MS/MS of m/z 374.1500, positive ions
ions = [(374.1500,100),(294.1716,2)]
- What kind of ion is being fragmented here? [M+H]+
- Which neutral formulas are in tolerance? C22H19N3O3 (+0.2 ppm), C14H21ClFN7O2 (-0.6 ppm), C8H21F5N7O2P (+3.4 ppm); 46 CHNOPSFCl formulas within 5 ppm
- Formula: C22H19N3O3
- MS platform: Orbitrap ID-X
- CE: 20% (normalized)
